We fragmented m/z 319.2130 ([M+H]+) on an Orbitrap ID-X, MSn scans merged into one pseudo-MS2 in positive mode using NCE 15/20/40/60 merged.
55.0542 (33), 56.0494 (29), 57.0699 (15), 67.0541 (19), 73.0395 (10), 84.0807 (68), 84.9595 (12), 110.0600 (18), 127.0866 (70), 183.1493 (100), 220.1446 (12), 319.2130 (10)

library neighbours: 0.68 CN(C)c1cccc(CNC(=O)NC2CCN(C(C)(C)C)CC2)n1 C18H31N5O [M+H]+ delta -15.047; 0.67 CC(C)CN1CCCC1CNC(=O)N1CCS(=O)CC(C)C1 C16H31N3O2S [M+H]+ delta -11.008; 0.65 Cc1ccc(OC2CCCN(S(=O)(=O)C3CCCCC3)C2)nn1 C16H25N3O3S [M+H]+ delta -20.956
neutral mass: 318.2056
formula: C17H26N4O2
fragments: 183.1493 C10H19N2O+, 127.0866 C6H11N2O+, 110.0600 C6H8NO+, 84.0807 C5H10N+, 67.0541 C5H7+, 57.0699 C4H9+, 56.0494 C3H6N+, 55.0542 C4H7+
diagnostic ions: 57.0699 = butyl cation
smiles: CC(C)(C)NC(=O)N1CCC(COc2ccc(C3CC3)nn2)C1
